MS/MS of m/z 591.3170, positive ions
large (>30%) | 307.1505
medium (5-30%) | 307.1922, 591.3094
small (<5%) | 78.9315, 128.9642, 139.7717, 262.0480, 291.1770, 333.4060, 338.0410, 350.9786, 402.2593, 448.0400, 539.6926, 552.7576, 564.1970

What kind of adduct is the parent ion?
[2M+Na]+
Give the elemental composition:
C16H20N4O
Which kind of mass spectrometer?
Bruker timsTOF Pro 2
Which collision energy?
20/40/60 eV combined
Collision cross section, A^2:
231.4
